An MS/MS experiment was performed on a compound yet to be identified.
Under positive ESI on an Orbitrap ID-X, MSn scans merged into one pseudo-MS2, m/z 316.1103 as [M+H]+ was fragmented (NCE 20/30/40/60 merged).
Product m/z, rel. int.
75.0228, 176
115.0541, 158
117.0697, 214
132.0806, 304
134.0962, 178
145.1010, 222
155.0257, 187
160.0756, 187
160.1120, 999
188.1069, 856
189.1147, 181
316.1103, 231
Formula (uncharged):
C18H18ClNO2
Translate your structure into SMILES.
CC(Oc1ccccc1Cl)C(=O)Nc1ccc2c(c1)CCC2
